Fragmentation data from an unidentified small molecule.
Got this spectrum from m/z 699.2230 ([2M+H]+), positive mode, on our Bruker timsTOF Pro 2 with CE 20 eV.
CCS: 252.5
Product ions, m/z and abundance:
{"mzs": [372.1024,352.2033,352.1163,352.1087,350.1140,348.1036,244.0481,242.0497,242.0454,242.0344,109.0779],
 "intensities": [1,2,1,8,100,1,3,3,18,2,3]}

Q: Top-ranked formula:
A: C14H18F3N3O2S
Q: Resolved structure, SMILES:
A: C1C(c2cnn(C)c2)N(C(=O)CC2(C(F)(F)F)CC2)CCS1=O
